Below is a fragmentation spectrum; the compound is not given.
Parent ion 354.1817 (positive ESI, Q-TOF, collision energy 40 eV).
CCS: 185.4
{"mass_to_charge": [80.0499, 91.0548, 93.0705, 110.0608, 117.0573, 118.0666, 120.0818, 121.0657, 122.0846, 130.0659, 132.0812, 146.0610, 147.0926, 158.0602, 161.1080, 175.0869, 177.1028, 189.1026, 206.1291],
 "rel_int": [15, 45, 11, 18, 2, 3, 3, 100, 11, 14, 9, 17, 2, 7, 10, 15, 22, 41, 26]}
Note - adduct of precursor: [M+H]+. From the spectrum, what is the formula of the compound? C20H23N3O3. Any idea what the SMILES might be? COc1ccccc1CC(=O)NCC1CC(=O)N(C)C1c1ccncc1.
